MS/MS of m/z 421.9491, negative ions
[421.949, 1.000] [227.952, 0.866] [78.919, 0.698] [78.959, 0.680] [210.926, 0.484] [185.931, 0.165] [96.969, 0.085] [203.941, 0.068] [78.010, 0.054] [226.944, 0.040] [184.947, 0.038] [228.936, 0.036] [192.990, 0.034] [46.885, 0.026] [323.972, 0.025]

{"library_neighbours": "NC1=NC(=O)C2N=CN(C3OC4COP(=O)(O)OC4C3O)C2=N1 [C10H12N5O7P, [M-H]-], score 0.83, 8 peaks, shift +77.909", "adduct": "[M-H]-", "formula": "C10H11BrN5O7P", "fragments": "227.952 C5H3BrN5O-; 210.926 C5BrN4O-; 192.990 C5H6O6P-; 184.947 C4H2BrN4-; 96.969 H2O4P-; 78.959 O3P-; 78.919 Br-", "rdbe": "8", "smiles": "Nc1nc(=O)c2nc(Br)n(C3OC4COP(=O)(O)OC4C3O)c2[nH]1", "instrument": "Orbitrap ID-X, MSn scans merged into one pseudo-MS2", "collision_energy": "stepped or merged NCE 20/40/45/60"}
